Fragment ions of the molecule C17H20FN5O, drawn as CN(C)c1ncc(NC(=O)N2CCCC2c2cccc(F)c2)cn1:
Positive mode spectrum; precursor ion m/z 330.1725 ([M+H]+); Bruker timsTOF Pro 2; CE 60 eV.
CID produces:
minor | 136.0520
moderate | 149.0470 121.0311 109.0449
major | 122.0355 165.0779 150.0544 163.0623
Collision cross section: 181.3
